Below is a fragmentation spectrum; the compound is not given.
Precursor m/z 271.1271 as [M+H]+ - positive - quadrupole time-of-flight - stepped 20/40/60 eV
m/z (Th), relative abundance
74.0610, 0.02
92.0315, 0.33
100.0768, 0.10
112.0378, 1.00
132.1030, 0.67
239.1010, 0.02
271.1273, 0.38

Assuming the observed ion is [M+H]+, M is 271.1271 - 1.0073 = 270.1198 Da.
Formula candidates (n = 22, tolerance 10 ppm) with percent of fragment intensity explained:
C10H17F3N2O3 +2.6 ppm, 100%
C7H19ClN6O3 -3.3 ppm, 100%
C8H14N8O3 +3.5 ppm, 100%
C13H16F2N2O2 +6.8 ppm, 100%
C10H17F3N2O3 or C8H14N8O3? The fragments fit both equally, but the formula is C10H17F3N2O3 (+2.6 ppm, RDBE 2).
Working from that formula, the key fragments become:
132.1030 C6H14NO2+, loss of C4H4F3NO
112.0378 C3H5F3N+, loss of C7H13NO3
100.0768 C5H10NO+, loss of C5H8F3NO2; methylene-morpholinium
92.0315 C3H4F2N+, loss of C7H14FNO3
Cleavage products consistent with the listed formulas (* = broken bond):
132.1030 *N1CCOC(COC)C1
112.0378 *CNCC(F)(F)F
100.0768 *CC1CN(*)CCO1
Best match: COCC1CN(C(=O)CNCC(F)(F)F)CCO1 [C10H17F3N2O3]
Mirror-image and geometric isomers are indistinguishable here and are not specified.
